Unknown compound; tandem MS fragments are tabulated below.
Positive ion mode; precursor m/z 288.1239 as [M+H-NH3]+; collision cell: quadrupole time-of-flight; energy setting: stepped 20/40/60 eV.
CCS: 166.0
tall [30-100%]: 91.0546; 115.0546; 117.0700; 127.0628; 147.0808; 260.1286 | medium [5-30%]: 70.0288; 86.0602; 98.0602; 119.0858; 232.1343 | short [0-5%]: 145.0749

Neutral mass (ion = [M+H-NH3]+): 288.1239 + 16.0193 = 304.1432 Da.
10 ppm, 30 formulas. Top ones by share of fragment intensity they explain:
C16H20N2O4 +2.8 ppm, 99%
C10H21N6O3P +6.2 ppm, 99%
C9H17FN8O3 +7.9 ppm, 97%
Rather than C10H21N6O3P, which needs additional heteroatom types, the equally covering C16H20N2O4 is selected (+2.8 ppm, RDBE 8).
Fragments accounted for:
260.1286 C15H18NO3+, loss of carbon monoxide (CO)
147.0808 C10H11O+, loss of C6H7NO3
127.0628 C6H9NO2+, loss of C10H9O2
119.0858 C9H11+, loss of C7H7NO4
117.0700 C9H9+, loss of C7H9NO4
115.0546 C9H7+, loss of C7H11NO4
98.0602 C5H8NO+, loss of C11H10O3
91.0546 C7H7+, loss of C9H11NO4; benzyl/tropylium
86.0602 C4H8NO+, loss of C12H10O3
What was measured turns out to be NC(=O)C1COCCN1C(=O)COc1ccc2c(c1)CCC2, i.e. C16H20N2O4.
